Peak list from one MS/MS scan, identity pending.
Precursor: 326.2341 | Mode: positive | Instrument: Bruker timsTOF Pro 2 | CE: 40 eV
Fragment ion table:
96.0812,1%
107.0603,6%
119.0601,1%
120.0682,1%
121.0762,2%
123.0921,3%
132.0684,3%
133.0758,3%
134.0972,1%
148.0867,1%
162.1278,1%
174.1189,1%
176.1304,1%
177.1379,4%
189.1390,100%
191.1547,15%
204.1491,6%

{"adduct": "[M+H]+", "neutral_mass": "325.2266", "precursor_ion": "C19H28N5+", "fragments": "204.1491 C12H18N3+, 191.1547 C12H19N2+, 189.1390 C12H17N2+", "formula": "C19H27N5", "rdbe": "9", "groups": "secondary amine; pyridine", "smiles": "Cc1nccnc1C(C)NCc1ccc(N2CCCCCC2)nc1", "name": "{[6-(azepan-1-yl)pyridin-3-yl]methyl}[1-(3-methylpyrazin-2-yl)ethyl]amine"}
